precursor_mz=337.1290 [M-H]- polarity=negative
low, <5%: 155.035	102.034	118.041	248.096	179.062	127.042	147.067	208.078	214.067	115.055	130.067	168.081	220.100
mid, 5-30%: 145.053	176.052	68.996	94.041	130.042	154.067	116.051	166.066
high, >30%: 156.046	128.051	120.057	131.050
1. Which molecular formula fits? C16H17F3N4O
2. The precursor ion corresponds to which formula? C16H16F3N4O-
3. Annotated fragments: 176.052 C10H7FNO-, 131.050 C9H7O-, 128.051 C9H6N-, 94.041 C4H4N3-, 68.996 CF3-
4. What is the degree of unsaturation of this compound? 9
5. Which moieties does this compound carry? amide, benzene ring, trifluoromethyl
6. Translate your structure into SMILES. Cc1cccc(C(NC(=O)C2CCc3[nH]nnc3C2)C(F)(F)F)c1
7. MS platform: Bruker timsTOF Pro 2
8. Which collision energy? 60 eV
9. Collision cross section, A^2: 171.0
